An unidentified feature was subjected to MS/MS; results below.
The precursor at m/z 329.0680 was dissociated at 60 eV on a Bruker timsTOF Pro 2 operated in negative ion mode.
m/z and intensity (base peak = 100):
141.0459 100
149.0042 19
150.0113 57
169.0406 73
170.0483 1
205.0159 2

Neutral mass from [M-H]-: 329.0680 + 1.0073 = 330.0753 Da.
85 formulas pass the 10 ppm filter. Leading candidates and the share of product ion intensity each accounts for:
C15H14ClF3N2O +1.8 ppm, 100%
C10H14N6O5S +1.9 ppm, 100%
C11H10N10OS -2.1 ppm, 100%
C13H11ClN8O +2.6 ppm, 100%
C12H11N8O2P +3.1 ppm, 100%
No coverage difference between C15H14ClF3N2O and C10H14N6O5S was observed; formula = C15H14ClF3N2O (+1.8 ppm, RDBE 8).
Can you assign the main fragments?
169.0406 C10H5N2O-, loss of C5H8ClF3
150.0113 C8H5ClN-, loss of C7H8F3NO
149.0042 C8H4ClN-, loss of C7H9F3NO
141.0459 C9H5N2-, loss of C6H8ClF3O
Possible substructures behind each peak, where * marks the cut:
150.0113 *c1[nH]c2ccccc2c1Cl
149.0042 *c1[nH]c2ccccc2c1Cl
With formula C15H14ClF3N2O, the structure that explains the spectrum is O=C(c1[nH]c2ccccc2c1Cl)N1CC(CCC(F)(F)F)C1.
